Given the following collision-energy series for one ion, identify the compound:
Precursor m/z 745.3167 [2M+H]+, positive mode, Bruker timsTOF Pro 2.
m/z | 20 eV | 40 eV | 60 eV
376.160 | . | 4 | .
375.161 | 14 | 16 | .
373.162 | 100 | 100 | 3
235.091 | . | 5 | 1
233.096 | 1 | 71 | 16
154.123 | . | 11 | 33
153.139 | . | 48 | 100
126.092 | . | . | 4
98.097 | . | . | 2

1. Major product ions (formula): 154.123 C9H16NO+, 153.139 C9H17N2+
2. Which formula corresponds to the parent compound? C17H28N2O3S2
3. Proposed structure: C(CCN1CCCCCC1=O)NS(=O)(=O)c1ccc(C(C)(C)C)s1
